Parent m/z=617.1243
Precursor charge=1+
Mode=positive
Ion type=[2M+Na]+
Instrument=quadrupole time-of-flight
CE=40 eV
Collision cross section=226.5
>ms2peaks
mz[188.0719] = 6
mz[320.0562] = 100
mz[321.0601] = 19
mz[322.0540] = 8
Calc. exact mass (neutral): 297.0671. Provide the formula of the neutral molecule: C13H15NO5S. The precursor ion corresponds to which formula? C26H30N2NaO10S2+. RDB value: 7. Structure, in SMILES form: COc1ccc(-c2nc(CS(=O)(=O)CCO)co2)cc1.
